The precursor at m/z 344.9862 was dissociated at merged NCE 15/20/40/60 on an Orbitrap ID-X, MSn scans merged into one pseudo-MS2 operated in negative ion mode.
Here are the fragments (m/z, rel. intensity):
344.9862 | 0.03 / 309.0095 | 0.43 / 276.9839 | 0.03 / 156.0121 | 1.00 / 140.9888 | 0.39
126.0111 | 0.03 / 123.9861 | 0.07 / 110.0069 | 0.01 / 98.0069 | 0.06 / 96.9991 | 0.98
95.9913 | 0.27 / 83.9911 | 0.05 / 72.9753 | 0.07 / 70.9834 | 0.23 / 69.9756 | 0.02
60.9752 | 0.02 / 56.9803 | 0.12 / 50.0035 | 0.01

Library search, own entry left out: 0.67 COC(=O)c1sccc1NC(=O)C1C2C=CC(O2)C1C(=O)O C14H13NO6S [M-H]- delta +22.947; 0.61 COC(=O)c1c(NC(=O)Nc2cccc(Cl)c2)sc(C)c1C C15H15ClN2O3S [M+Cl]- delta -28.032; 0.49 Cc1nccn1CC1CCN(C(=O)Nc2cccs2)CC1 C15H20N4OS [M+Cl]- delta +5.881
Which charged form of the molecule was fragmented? [M+Cl]-
Formula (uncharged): C13H11ClN2O3S
Annotated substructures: ester, methoxy, urea, benzene ring, thiophene, aryl chloride
What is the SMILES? COC(=O)c1sccc1NC(=O)Nc1ccc(Cl)cc1
